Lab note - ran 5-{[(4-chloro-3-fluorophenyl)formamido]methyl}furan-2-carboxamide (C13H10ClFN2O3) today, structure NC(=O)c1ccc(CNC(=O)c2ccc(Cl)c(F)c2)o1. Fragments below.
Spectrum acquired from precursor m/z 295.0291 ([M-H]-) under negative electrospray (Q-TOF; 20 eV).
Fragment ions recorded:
122.024/79 [C6H4NO2-]
128.991/71 [C6H3ClF-]
165.030/35 [C7H5N2O3-]
171.997/137 [C7H4ClFNO-]
224.029/535 [C11H8ClFNO-]
225.026/71
252.024/312 [C12H8ClFNO2-]
277.019/61 [C13H7ClFN2O2-]
295.030/1000 [C13H9ClFN2O3-]
Collision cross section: 167.2
